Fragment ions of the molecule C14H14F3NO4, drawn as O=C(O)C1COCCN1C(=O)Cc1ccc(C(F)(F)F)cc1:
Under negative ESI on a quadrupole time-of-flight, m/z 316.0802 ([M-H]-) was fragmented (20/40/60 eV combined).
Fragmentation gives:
    moz=130.0512, RelativeIntensity=1.00, ion=C5H8NO3-
    moz=185.0222, RelativeIntensity=0.32, ion=C9H4F3O-
    moz=159.0430, RelativeIntensity=0.21, ion=C8H6F3-
    moz=272.0909, RelativeIntensity=0.10, ion=C13H13F3NO2-
    moz=145.0097, RelativeIntensity=0.04, ion=C9H2FO-
    moz=165.0168, RelativeIntensity=0.04
    moz=316.0814, RelativeIntensity=0.04, ion=C14H13F3NO4-
    moz=137.0205, RelativeIntensity=0.04, ion=C8H3F2-
Collision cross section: 170.7
